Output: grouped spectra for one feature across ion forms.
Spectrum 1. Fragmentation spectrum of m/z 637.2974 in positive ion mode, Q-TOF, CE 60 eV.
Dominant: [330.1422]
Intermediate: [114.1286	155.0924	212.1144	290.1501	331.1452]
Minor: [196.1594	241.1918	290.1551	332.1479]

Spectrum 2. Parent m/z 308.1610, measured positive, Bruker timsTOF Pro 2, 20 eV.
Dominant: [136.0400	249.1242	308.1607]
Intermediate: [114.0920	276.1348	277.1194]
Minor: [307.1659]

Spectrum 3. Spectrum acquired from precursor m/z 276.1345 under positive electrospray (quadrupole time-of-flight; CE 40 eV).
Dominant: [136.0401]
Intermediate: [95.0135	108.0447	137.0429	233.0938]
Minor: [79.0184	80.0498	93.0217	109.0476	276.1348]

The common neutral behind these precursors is 307.1541 from 637.2974 as [2M+Na]+; 307.1537 from 308.1610 as [M+H]+; 307.1534 from 276.1345 as [M+H-CH3OH]+.
formula	C15H21N3O4
fragments	from the [M+H-CH3OH]+ precursor, 233.0938 C12H13N2O3+; 136.0401 C7H6NO2+; 108.0447 C6H6NO+; 95.0135 C5H3O2+; 80.0498 C5H6N+
name	2-(methoxymethyl)-1-(6-methoxypyridine-3-carbonyl)-N-methylpyrrolidine-2-carboxamide
smiles	c1cc(C(=O)N2CCCC2(COC)C(=O)NC)cnc1OC
